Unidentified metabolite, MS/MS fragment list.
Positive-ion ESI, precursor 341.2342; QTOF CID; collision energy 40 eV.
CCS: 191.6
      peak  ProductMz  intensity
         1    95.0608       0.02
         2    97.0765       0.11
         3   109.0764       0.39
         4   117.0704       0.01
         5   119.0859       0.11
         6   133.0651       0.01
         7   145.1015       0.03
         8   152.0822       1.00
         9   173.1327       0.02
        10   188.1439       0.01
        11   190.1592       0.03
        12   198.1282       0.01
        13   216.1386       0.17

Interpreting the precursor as [M+H]+ gives M = 341.2342 - 1.0073, i.e. 340.2269 Da.
Against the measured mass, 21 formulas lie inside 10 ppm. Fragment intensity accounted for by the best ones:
C17H29FN4O2 -1.6 ppm, 91%
C20H28N4O +1.8 ppm, 100%
C13H25FN10 +6.3 ppm, 39%
C17H32N4OS -8.1 ppm, 91%
C20H28N4O (+1.8 ppm, RDBE 9) gives the best fit to the product ions.
Going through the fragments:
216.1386 C14H18NO+, loss of C6H11N3
152.0822 C7H10N3O+, loss of C13H19N
119.0859 C9H11+, loss of C11H18N4O
109.0764 C6H9N2+, loss of C14H20N2O
97.0765 C5H9N2+, loss of C15H20N2O
Formula C20H28N4O - structure CCc1ccc(C2CCCN(C(=O)NCc3cc(C)nn3C)C2)cc1.
